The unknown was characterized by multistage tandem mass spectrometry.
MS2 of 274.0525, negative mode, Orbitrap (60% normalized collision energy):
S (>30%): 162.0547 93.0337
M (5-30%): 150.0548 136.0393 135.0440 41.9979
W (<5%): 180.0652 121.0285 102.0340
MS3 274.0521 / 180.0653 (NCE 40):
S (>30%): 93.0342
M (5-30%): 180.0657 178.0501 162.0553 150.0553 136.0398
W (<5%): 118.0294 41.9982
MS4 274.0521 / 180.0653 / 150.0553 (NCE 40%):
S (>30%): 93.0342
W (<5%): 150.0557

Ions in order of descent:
C11H10F2NO5-, minus C2F2O2 gives C9H10NO3-, minus CH2O gives C8H8NO2-
{"adduct": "[M-H]-", "formula": "C11H11F2NO5", "smiles": "O=C(NC(CO)C(=O)O)c1ccccc1OC(F)F"}
